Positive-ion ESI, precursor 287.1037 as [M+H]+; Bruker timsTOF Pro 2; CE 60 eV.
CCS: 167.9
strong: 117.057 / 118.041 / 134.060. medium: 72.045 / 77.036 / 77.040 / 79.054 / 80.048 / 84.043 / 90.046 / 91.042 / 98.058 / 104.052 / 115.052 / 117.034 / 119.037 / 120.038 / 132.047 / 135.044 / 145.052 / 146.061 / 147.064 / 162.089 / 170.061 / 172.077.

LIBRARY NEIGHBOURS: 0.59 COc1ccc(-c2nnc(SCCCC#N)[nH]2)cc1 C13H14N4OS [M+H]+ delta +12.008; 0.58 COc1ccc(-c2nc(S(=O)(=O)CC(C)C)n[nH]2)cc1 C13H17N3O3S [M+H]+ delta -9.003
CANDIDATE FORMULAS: C8H14N8O2S (+1.3 ppm), C15H14N2O4 (+3.7 ppm), C10H23ClN2OS2 (+8.4 ppm); 40 CHNOPSFCl formulas within 10 ppm
FORMULA: C15H14N2O4
DIAGNOSTIC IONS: 77.040 = phenyl
SMILES: COc1ccc(-c2cc(CN3C(=O)CCC3=O)on2)cc1
